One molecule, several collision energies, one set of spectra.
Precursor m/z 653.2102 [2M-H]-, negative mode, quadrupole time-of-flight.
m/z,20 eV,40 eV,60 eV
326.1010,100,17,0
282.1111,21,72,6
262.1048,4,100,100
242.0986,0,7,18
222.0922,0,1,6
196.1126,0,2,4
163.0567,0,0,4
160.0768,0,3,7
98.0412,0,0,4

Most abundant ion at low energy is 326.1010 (C16H15F3NO3-); at high energy it is 262.1048 (C15H14F2NO-).
{"fragments": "326.1010 C16H15F3NO3-, 282.1111 C15H15F3NO-, 262.1048 C15H14F2NO-, 242.0986 C15H13FNO-", "formula": "C16H16F3NO3", "smiles": "O=C(c1ccc2c(c1)CCC2)N1CCC(C(=O)O)(C(F)(F)F)C1", "name": "1-(2,3-dihydro-1H-indene-5-carbonyl)-3-(trifluoromethyl)pyrrolidine-3-carboxylic acid"}
